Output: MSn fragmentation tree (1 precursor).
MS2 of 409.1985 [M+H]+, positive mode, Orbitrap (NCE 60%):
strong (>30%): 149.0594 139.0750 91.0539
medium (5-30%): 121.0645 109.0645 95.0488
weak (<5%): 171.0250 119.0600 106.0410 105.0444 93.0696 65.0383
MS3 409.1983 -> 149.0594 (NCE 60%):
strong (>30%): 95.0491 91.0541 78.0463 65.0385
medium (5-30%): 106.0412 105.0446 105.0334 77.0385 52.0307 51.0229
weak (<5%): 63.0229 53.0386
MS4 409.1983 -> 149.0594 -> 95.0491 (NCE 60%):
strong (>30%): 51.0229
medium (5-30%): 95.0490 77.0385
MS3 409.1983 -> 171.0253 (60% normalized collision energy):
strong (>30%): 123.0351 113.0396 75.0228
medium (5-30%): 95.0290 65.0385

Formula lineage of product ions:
C21H25N6O3+ -(C12H16N6O)-> C9H9O2+ -(C3H2O)-> C6H7O+
Question: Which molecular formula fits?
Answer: C21H24N6O3
Question: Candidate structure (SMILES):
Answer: COc1cc(C(=O)N2CCN(C(=O)c3nc4nc(C)cc(C)n4n3)CC2)ccc1C
Question: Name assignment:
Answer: 1-{5,7-dimethyl-[1,2,4]triazolo[1,5-a]pyrimidine-2-carbonyl}-4-(3-methoxy-4-methylbenzoyl)piperazine
